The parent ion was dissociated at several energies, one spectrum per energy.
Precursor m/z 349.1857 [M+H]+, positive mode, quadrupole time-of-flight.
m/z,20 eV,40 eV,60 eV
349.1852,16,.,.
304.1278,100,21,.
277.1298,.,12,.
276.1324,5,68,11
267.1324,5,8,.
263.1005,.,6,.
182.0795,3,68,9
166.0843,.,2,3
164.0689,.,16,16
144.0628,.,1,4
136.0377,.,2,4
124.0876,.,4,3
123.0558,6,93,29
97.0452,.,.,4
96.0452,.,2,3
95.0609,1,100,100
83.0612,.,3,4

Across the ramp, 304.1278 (C13H17F3N3O2+) is the base peak at the low end and 95.0609 (C5H7N2+) at the high end.
1. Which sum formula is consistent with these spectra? C15H23F3N4O2
2. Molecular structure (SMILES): C(O)C1(C(F)(F)F)CCN(C(=O)C(c2cncn2C)N(C)C)CC1
